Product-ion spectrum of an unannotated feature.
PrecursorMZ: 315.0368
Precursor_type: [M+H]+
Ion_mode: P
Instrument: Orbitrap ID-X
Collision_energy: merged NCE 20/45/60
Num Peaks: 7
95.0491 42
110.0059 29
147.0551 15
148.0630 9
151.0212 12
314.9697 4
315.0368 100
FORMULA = C14H10N4OS2
SMILES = COc1cccc(-c2nn3c(-c4cccs4)nnc3s2)c1
